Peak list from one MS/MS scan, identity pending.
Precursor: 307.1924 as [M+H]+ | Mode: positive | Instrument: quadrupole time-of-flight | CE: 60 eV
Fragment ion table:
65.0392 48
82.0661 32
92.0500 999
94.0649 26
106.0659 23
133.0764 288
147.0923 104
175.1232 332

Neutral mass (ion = [M+H]+): 307.1924 - 1.0073 = 306.1851 Da.
Exam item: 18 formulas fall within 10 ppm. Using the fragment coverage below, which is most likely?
C19H22N4 +2.2 ppm, 100%
C18H27ClN2 -3.8 ppm, 100%
C16H26N4S -8.8 ppm, 100%
Tied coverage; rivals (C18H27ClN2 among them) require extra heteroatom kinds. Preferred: C19H22N4, +2.2 ppm, RDBE 11.
Top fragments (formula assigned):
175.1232 C11H15N2+, loss of C8H8N2
147.0923 C9H11N2+, loss of C10H12N2
133.0764 C8H9N2+, loss of C11H14N2
92.0500 C6H6N+, loss of C13H17N3
65.0392 C5H5+, loss of C14H18N4
Our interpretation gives 1-methyl-2-{1-[(pyridin-4-yl)methyl]piperidin-2-yl}-1H-1,3-benzodiazole (C19H22N4): N1(Cc2ccncc2)CCCCC1c1nc2ccccc2n1C
Chiral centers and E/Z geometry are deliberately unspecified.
